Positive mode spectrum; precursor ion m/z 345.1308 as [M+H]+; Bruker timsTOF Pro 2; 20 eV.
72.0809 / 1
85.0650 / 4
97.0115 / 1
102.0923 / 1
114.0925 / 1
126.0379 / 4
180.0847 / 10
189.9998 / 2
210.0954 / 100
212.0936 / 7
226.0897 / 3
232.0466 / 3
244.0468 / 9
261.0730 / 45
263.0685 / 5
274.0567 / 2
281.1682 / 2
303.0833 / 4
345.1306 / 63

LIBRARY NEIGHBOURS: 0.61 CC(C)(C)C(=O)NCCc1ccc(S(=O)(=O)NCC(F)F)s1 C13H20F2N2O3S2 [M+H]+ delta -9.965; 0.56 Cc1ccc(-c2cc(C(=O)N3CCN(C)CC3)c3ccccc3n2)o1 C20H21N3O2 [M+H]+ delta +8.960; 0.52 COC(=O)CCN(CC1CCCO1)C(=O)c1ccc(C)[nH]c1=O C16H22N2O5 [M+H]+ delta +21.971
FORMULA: C15H24N2O3S2
FRAGMENTS: 303.0833 C12H19N2O3S2+, 261.0730 C10H17N2O2S2+, 244.0468 C10H14NO2S2+, 210.0954 C11H16NOS+, 180.0847 C10H14NS+
SMILES: CC1CN(S(=O)(=O)c2ccc(CCNC(=O)C(C)(C)C)s2)C1
